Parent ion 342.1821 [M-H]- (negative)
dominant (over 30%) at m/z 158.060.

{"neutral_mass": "343.1896", "formula": "C19H25N3O3", "precursor_ion": "C19H24N3O3-", "fragments": "158.060 C10H8NO-", "groups": "amide; benzene ring; pyridine", "smiles": "CCN(CC)C(=O)CCCNC(=O)Cc1cc2ccccc2c(=O)[nH]1", "name": "N,N-diethyl-4-[2-(1-oxo-1,2-dihydroisoquinolin-3-yl)acetamido]butanamide", "instrument": "Orbitrap ID-X", "collision_energy": "NCE 30"}
